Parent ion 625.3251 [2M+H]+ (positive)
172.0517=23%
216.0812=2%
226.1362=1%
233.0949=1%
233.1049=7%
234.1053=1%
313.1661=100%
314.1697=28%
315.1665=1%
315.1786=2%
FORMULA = C17H20N4O2
GROUPS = amide, benzene ring, morpholine
SMILES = O=C(c1cccc(-c2ncn[nH]2)c1)N1CCOC2(CCCC2)C1
INSTRUMENT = Bruker timsTOF Pro 2
COLLISION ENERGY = 40 eV
CCS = 248.6
